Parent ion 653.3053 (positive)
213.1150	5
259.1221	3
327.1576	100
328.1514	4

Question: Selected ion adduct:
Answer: [2M+H]+
Question: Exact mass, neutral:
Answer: 326.1491
Question: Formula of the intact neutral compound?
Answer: C16H18N6O2
Question: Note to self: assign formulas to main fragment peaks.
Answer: 327.1576 C16H19N6O2+; 213.1150 C12H13N4+
Question: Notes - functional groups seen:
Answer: amide, alcohol, imidazole, pyrimidine
Question: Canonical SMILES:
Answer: O=C(NC1CC(Cn2ccnc2)CC1O)c1ccn2ccnc2n1
Question: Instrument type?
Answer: Bruker timsTOF Pro 2
Question: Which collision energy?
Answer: 40 eV
Question: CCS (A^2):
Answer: 241.2
